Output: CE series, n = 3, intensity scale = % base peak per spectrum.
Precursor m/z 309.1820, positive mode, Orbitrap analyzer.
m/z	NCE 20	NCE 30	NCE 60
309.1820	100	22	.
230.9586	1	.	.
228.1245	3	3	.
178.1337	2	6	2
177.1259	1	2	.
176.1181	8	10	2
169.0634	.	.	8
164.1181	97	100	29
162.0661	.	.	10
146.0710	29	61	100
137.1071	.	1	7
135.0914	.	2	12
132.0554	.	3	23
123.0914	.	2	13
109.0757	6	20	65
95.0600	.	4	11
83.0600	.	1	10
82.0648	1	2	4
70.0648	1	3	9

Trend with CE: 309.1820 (C17H21N6+) dominant early, 146.0710 (C8H8N3+) dominant late.
1. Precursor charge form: [M+H]+
2. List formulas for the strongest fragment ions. 176.1181 C10H14N3+; 164.1181 C9H14N3+; 146.0710 C8H8N3+; 135.0914 C8H11N2+; 132.0554 C7H6N3+; 123.0914 C7H11N2+; 109.0757 C6H9N2+; 95.0600 C5H7N2+
3. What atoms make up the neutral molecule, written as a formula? C17H20N6
4. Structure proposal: Cn1cncc1C1CCN(Cc2ccnc3nccnc23)CC1
